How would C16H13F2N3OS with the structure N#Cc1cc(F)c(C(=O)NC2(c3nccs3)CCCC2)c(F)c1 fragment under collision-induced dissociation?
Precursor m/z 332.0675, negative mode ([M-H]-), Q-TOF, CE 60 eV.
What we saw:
strong (>30%): 118.0098 [C7HFN-]
medium (5-30%): 98.0037 [C7N-] 138.0160 [C7H2F2N-]
Collision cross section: 172.8
